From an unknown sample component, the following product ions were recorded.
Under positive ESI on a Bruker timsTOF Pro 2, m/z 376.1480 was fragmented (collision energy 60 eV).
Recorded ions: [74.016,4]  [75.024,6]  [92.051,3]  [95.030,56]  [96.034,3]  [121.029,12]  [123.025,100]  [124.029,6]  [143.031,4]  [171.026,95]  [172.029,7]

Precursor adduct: [M+H]+. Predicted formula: C19H19F2N3O3. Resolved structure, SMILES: O=C(NCc1ccccn1)C1CCCN1C(=O)c1ccccc1OC(F)F.
